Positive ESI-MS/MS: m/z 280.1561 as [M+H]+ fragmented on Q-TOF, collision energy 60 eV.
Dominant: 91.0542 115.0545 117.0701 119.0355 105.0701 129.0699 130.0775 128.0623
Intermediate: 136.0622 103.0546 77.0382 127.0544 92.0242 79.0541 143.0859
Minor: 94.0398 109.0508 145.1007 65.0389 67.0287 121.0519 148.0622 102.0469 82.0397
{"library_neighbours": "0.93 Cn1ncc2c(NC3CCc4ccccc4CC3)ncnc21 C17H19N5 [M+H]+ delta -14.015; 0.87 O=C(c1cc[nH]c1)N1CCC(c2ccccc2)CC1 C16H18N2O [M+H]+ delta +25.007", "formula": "C16H17N5", "diagnostic_ions": "136.0622 = protonated adenine; 91.0542 = benzyl/tropylium; 77.0382 = phenyl", "rdbe": "11", "name": "N-[(1,2,3,4-tetrahydronaphthalen-2-yl)methyl]-7H-purin-6-amine", "smiles": "c1ccc2c(c1)CCC(CNc1ncnc3nc[nH]c13)C2"}
